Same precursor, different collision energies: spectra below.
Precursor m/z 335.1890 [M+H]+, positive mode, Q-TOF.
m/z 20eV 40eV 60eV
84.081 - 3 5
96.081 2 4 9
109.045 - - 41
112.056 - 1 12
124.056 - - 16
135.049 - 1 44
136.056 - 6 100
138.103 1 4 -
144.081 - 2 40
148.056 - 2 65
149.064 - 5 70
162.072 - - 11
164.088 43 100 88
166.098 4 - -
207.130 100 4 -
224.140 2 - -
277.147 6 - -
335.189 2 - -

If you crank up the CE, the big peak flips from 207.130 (C12H16FN2+) to 136.056 (C8H7FN+).
FRAGMENTS	207.130 C12H16FN2+; 164.088 C10H11FN+; 162.072 C10H9FN+; 149.064 C9H8FN+; 148.056 C9H7FN+; 144.081 C10H10N+; 136.056 C8H7FN+; 135.049 C8H6FN+
FORMULA	C17H23FN4O2
SMILES	COC(C)c1noc(CN2CCC(Nc3ccc(F)cc3)CC2)n1
NAME	N-(4-fluorophenyl)-1-{[3-(1-methoxyethyl)-1,2,4-oxadiazol-5-yl]methyl}piperidin-4-amine
